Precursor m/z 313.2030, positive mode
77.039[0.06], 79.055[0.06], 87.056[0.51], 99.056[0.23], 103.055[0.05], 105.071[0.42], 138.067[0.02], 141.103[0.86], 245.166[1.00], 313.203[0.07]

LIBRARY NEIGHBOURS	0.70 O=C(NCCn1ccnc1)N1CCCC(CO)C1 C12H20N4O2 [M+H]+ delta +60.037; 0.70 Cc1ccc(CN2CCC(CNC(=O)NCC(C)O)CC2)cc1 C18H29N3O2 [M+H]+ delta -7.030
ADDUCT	[M+H]+
FORMULA	C18H24N4O
FRAGMENTS	245.166 C15H21N2O+, 141.103 C7H13N2O+, 105.071 C8H9+, 103.055 C8H7+, 79.055 C6H7+, 77.039 C6H5+
DIAGNOSTIC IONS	77.039 = phenyl
SMILES	CC(c1ccccc1)N(CC1CC1)C(=O)NCCn1ccnc1
INSTRUMENT	Bruker timsTOF Pro 2
COLLISION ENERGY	stepped 20/40/60 eV
CCS	169.7
